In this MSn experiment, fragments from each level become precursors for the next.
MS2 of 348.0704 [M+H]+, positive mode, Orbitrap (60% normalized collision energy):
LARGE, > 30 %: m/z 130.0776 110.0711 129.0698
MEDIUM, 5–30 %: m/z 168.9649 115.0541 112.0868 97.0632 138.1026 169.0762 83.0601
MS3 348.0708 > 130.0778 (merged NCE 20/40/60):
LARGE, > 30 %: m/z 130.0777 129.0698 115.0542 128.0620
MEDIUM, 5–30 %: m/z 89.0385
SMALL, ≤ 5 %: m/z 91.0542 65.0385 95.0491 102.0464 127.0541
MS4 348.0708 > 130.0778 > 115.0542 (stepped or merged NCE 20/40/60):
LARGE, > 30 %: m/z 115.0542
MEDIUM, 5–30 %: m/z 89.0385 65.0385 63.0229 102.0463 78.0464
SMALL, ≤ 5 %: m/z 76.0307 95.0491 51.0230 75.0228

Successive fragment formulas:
C16H19BrN3O+ -(C6H9BrN3O)-> C10H10+ -(CH3)-> C9H7+
Q: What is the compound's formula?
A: C16H18BrN3O
Q: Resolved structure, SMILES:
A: CN(C(=O)C1(Cc2ccccc2Br)CC1)c1ccn(C)n1
